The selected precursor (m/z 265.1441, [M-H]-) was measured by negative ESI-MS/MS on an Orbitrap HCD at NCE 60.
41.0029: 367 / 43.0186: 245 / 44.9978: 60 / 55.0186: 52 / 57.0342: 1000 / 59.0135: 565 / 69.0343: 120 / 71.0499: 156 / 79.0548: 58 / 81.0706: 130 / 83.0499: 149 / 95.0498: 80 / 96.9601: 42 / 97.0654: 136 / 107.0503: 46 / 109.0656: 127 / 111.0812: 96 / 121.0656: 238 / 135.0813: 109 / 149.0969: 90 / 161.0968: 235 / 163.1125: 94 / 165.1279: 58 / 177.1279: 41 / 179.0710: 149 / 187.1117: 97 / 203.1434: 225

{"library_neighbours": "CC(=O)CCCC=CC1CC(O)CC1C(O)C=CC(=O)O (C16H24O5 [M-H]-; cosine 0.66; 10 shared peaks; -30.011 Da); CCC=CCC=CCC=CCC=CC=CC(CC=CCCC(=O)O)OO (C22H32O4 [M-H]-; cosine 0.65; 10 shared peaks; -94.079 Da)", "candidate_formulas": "C13H24F2OS (-0.8 ppm), C15H22O4 (-1.6 ppm), C9H23N4O3P (+2.3 ppm), C16H23FS (+3.5 ppm); 7 CHNOPSFCl formulas within 5 ppm", "formula": "C15H22O4", "fragments": "59.0135 C2H3O2-; 57.0342 C3H5O-; 41.0029 C2HO-", "diagnostic_ions": "59.0135 = acetate or sugar cross-ring ion", "rdbe": "5", "class": "Organooxygen compounds / Alcohols and polyols", "np_class": "Terpenoids; Sesquiterpenoids", "groups": "carboxylic acid, ketone, alcohol", "smiles": "C1(O)CCC2(C)CCC(C(=C)C(=O)O)CC12C(C)=O", "name": "Cyperanic acid", "main_genus": "Dittrichia"}
